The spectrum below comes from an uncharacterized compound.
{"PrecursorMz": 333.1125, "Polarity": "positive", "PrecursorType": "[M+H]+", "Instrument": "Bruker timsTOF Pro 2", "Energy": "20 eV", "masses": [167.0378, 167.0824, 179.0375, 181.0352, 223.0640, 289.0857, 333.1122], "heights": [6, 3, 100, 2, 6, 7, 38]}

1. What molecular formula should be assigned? C16H17ClN4O2
2. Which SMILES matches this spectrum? Cn1c(CNc2ccc(OCCO)nc2)nc2cc(Cl)ccc21
